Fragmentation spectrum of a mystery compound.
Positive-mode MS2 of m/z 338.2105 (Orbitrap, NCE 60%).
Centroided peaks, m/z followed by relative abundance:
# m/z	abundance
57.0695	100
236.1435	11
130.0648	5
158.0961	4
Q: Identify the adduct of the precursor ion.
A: [M+H]+
Q: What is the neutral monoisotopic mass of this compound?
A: 337.2042
Q: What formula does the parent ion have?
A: C22H28NO2+
Q: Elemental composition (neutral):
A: C22H27NO2
Q: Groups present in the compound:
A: amide; alcohol; benzene ring; pyrrolidine
Q: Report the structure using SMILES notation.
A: CC(C)(C)C(=O)N1CCCC1C(O)(c1ccccc1)c1ccccc1
